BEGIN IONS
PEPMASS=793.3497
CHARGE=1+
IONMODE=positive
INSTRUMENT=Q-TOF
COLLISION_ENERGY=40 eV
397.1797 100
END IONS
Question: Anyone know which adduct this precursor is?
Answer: [2M+H]+
Question: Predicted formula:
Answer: C19H28N2O5S
Question: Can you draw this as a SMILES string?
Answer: CC(C)(O)C(O)C(=O)N1CCOC2(CCS(=O)(=Nc3ccccc3)CC2)C1
